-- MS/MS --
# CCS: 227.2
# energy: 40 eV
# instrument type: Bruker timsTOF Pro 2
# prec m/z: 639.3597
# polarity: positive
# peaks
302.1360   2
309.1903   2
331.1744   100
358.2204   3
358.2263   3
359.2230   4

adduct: [2M+Na]+
formula: C15H24N4O3
rdbe: 6
